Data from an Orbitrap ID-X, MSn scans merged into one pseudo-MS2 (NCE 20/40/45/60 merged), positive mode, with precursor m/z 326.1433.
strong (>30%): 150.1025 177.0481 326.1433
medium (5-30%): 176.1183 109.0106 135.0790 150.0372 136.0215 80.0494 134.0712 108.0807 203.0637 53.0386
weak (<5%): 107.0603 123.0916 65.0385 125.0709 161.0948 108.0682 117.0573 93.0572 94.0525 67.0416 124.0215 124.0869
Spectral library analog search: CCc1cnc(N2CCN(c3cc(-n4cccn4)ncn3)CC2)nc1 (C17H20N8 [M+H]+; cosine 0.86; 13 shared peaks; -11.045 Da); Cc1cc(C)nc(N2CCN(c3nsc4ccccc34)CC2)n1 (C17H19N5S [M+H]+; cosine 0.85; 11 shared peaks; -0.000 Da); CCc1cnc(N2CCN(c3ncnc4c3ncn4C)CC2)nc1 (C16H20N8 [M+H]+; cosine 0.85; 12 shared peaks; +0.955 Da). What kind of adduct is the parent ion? [M+H]+. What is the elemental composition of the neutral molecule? C17H19N5S. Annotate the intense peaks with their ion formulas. 177.0481 C9H9N2S+; 176.1183 C10H14N3+; 150.1025 C8H12N3+; 136.0215 C7H6NS+; 135.0790 C7H9N3+. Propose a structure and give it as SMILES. CCc1cnc(N2CCN(c3nc4ccccc4s3)CC2)nc1.
